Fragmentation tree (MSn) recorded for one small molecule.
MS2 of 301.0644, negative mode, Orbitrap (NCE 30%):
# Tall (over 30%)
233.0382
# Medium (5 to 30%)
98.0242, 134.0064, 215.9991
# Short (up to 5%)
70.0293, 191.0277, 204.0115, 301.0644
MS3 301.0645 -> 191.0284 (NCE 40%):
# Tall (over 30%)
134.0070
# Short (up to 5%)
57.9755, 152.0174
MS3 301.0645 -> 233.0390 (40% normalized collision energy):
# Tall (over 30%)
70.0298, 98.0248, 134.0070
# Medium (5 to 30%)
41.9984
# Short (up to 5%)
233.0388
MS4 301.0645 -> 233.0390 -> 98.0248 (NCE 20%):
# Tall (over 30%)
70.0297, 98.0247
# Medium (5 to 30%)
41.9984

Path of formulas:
C15H13N2O3S- -(C6H6O2)-> C9H7N2OS-
C15H13N2O3S- -(C4H4O)-> C11H9N2O2S- -(C7H5NS)-> C4H4NO2-
{"adduct": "[M-H]-", "formula": "C15H14N2O3S", "smiles": "CC(O)(CNC(=O)c1ccc2ncsc2c1)c1ccco1"}
